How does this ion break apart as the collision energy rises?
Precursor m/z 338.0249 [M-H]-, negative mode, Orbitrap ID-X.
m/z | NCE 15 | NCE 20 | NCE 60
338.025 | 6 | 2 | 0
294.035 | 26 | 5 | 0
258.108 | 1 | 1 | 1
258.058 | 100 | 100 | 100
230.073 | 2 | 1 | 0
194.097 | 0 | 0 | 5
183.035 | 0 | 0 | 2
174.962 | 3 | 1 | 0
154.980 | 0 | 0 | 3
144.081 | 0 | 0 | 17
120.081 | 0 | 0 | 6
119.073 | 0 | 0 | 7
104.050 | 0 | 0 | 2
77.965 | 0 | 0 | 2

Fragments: 294.035 C14H13ClNO2S-; 258.058 C14H12NO2S-
Formula: C15H14ClNO4S
Smiles: Cc1ccc(NS(=O)(=O)c2ccc(Cl)c(C(=O)O)c2)cc1C
